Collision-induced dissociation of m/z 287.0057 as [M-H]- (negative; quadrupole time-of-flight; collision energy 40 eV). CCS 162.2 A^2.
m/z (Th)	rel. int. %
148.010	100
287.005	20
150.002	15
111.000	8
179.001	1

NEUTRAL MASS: 288.0124
FORMULA: C14H9ClN2OS
PRECURSOR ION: C14H8ClN2OS-
NAME: N-(1,3-benzothiazol-2-yl)-4-chlorobenzamide
SMILES: O=C(Nc1nc2ccccc2s1)c1ccc(Cl)cc1
